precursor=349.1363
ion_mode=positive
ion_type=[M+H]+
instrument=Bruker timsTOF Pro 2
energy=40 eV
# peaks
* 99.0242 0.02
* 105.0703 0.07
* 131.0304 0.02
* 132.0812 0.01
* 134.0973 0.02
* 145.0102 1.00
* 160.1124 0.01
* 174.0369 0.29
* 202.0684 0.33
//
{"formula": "C18H18F2N2O3", "groups": "amide, lactam, benzene ring, furan", "smiles": "O=C1NCCCN(C(=O)c2ccc(C(F)F)o2)C1Cc1ccccc1"}
